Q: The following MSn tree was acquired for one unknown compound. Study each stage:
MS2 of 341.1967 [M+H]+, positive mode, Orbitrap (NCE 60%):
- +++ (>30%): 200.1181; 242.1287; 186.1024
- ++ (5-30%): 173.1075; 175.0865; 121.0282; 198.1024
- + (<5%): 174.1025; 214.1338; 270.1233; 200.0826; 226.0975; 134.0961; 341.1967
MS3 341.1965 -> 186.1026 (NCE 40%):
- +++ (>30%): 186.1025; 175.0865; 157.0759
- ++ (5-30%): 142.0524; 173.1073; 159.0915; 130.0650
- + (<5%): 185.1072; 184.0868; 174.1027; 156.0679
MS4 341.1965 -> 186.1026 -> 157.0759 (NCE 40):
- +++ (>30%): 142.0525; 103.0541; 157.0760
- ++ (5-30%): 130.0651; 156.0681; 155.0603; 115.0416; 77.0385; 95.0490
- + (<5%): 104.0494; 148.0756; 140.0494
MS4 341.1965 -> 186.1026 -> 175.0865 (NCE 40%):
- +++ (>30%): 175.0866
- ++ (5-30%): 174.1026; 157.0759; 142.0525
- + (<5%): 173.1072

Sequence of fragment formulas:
C19H25N4O2+ -(C8H13NO2)-> C11H12N3+ -(CH3N)-> C10H9N2+
1. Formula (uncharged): C19H24N4O2
2. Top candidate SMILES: Cc1cc(C)c2ccc(N3CCOC(C(=O)N4CCCC4)C3)nc2n1
